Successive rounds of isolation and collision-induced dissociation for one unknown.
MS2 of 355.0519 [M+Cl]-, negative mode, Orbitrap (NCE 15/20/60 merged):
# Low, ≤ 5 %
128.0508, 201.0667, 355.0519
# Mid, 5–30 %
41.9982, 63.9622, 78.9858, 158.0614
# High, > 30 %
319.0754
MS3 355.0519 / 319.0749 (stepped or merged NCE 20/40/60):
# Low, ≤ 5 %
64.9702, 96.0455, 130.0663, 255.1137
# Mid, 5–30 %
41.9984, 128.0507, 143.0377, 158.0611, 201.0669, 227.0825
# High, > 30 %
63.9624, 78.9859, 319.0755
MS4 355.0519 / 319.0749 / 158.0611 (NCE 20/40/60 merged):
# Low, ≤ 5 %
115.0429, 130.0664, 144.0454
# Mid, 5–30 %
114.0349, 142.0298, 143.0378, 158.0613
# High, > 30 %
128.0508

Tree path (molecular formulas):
C15H16ClN2O4S-, minus ClH gives C15H15N2O4S-, minus C5H7NO3S gives C10H8NO-
1. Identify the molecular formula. C15H16N2O4S
2. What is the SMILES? COc1ccc2nccc(C(=O)NC3CCS(=O)(=O)C3)c2c1
